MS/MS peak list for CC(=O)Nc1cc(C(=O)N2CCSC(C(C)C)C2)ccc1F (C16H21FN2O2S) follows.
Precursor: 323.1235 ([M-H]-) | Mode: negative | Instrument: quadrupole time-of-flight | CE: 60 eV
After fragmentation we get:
ProductMz	90.0333	92.0248	118.0315	131.0379	132.0455	174.0535	201.0686	243.1148	243.1218
Height	2	4	8	100	93	2	5	5	2
assignment	C6H4N-	C6H4O-	-	C8H5NO-	C8H6NO-	-	C11H9N2O2-	C14H15N2O2-	-
